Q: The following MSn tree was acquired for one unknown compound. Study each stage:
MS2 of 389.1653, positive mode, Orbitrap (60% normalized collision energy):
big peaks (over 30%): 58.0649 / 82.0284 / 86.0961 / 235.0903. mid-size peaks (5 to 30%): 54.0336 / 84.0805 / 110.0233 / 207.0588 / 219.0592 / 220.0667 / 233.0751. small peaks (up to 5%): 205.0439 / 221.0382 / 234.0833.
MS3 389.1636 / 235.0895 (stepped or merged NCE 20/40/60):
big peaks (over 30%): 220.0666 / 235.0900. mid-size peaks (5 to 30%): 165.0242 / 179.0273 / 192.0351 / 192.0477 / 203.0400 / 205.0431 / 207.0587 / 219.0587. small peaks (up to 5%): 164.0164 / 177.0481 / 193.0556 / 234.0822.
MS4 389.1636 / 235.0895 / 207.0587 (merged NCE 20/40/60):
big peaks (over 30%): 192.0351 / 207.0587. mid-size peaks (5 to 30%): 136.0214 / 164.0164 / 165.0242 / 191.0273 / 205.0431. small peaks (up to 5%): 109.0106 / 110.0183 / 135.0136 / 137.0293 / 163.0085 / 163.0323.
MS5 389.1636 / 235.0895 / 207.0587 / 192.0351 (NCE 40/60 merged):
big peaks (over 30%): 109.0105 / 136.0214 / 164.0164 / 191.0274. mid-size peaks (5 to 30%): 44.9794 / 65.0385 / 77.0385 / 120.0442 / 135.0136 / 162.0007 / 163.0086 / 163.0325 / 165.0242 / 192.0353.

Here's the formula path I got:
C19H25N4O3S+, minus C7H10N2O2 gives C12H15N2OS+, minus C2H4 gives C10H11N2OS+, minus CH3 gives C9H8N2OS+
1. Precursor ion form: [M+H]+
2. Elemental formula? C19H24N4O3S
3. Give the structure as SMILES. COc1ccc(C)c2sc(N(CCCN(C)C)C(=O)c3cc(C)no3)nc12
